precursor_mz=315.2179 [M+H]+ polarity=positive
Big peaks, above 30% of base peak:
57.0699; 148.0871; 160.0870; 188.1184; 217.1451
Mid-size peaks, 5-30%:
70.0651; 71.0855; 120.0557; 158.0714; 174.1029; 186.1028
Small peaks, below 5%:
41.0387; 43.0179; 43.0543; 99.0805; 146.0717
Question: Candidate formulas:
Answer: C18H26N4O (-0.1 ppm), C18H34S2 (+1.4 ppm), C15H27FN4O2 (-3.8 ppm), C13H26F4N4 (+4.0 ppm); 8 CHNOPSFCl formulas within 5 ppm
Question: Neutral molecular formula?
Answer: C18H26N4O
Question: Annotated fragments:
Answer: 217.1451 C12H17N4+, 188.1184 C11H14N3+, 160.0870 C9H10N3+, 148.0871 C8H10N3+, 57.0699 C4H9+
Question: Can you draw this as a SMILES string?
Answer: CCn1c(C2CCN(C(=O)CC(C)(C)C)C2)nc2cccnc21
Question: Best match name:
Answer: 1-(3-{3-ETHYL-3H-IMIDAZO[4,5-B]PYRIDIN-2-YL}PYRROLIDIN-1-YL)-3,3-DIMETHYLBUTAN-1-ONE
Question: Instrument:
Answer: Orbitrap ID-X
Question: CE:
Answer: NCE 60%
